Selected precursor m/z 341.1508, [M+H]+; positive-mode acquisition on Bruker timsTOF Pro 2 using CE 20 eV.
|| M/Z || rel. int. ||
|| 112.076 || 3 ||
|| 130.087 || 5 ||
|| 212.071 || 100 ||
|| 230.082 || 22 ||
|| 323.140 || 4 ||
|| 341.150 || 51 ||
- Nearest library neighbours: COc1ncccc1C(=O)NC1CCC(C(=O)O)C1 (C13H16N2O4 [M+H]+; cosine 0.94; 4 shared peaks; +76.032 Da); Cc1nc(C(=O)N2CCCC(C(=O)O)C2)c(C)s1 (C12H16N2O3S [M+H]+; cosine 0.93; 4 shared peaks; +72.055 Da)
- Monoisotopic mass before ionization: 340.1423
- Candidate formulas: C13H22F2N2O6 (-3.1 ppm), C19H20N2O4 (+3.6 ppm), C13H25FN2O5S (-9.7 ppm); 61 CHNOPSFCl formulas within 10 ppm
- what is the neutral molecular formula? C19H20N2O4
- Ion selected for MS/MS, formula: C19H21N2O4+
- Which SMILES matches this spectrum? Cc1[nH]c(=O)c(C(=O)N2CCCC(C(=O)O)C2)cc1-c1ccccc1
- Proposed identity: 1-(6-methyl-2-oxo-5-phenyl-1,2-dihydropyridine-3-carbonyl)piperidine-3-carboxylic acid
